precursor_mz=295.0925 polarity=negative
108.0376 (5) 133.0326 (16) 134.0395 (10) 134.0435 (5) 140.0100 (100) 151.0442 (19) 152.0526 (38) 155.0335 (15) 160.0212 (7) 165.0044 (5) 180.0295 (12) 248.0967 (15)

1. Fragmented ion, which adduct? [M-H]-
2. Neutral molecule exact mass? 296.0995
3. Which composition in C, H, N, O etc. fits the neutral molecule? C14H17FN2O2S
4. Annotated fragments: 152.0526 C8H7FNO-, 151.0442 C8H6FNO-, 140.0100 C7H5FS-
5. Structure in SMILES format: O=C(NC1CC(=O)N(C)C1)c1ccc(F)c(CSC)c1
6. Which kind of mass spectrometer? Bruker timsTOF Pro 2
7. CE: 40 eV
8. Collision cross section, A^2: 174.0
